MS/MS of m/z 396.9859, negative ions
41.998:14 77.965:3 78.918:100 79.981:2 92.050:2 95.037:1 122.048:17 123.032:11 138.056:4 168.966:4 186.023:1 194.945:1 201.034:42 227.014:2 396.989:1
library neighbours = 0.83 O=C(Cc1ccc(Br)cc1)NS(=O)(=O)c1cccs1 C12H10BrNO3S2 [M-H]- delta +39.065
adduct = [M-H]-
formula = C15H15BrN2O4S
smiles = COc1ncc(C)cc1S(=O)(=O)NC(=O)Cc1ccc(Br)cc1
instrument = Orbitrap ID-X
collision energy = NCE 45
